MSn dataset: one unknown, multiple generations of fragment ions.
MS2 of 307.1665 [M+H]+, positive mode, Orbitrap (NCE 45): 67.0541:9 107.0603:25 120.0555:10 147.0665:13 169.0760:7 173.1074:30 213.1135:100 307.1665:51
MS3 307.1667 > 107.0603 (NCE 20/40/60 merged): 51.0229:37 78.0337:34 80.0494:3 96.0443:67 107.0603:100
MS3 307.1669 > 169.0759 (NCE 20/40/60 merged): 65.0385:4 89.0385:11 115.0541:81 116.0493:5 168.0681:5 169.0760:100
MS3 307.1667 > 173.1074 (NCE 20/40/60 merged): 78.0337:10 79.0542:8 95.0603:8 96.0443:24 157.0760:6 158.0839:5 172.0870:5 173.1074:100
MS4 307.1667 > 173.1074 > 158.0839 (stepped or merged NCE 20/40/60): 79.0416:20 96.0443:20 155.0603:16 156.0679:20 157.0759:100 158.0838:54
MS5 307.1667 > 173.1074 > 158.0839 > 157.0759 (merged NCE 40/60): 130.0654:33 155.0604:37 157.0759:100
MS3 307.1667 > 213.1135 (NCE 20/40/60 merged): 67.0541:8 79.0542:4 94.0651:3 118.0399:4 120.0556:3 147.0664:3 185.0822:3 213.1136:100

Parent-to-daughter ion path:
C17H19N6+ -(C11H12N4)-> C6H7N2+
C17H19N6+ -(C6H10N4)-> C11H9N2+
C17H19N6+ -(C6H6N4)-> C11H13N2+ -(CH3)-> C10H10N2+ -(H)-> C10H9N2+
C17H19N6+ -(C5H6N2)-> C12H13N4+
formula	C17H18N6
name	2-(1-{imidazo[1,2-b]pyridazin-6-yl}-octahydropyrrolo[3,4-b]pyrrol-5-yl)pyridine
smiles	c1ccc(N2CC3CCN(c4ccc5nccn5n4)C3C2)nc1
